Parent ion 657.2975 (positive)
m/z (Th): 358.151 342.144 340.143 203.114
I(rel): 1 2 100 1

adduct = [2M+Na]+
formula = C17H20FN3O2
fragments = 340.143 C17H20FN3NaO2+
instrument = Bruker timsTOF Pro 2
collision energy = 60 eV
ccs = 258.4
